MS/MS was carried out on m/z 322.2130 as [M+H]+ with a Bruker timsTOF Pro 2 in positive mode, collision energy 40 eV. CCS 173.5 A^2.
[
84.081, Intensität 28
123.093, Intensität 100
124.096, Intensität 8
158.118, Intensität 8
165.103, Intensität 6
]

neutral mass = 321.2052
formula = C17H27N3O3
fragments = 165.103 C9H13N2O+, 158.118 C8H16NO2+, 123.093 C7H11N2+, 84.081 C5H10N+
groups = ester, amide, methoxy, piperidine, pyrazole
smiles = COC(=O)CC1CCCCN1C(=O)CCc1c(C)nn(C)c1C
